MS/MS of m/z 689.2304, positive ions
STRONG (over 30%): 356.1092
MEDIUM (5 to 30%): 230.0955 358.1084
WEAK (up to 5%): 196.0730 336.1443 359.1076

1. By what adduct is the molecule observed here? [2M+Na]+
2. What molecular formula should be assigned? C18H20FNO2S
3. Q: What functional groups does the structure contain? amide; benzene ring; aryl fluoride
4. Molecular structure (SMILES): CC(C)(C(=O)NCCS(=O)c1ccccc1)c1ccccc1F
5. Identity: N-[2-(benzenesulfinyl)ethyl]-2-(2-fluorophenyl)-2-methylpropanamide
6. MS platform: Bruker timsTOF Pro 2
7. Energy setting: stepped 20/40/60 eV
8. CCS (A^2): 262.1
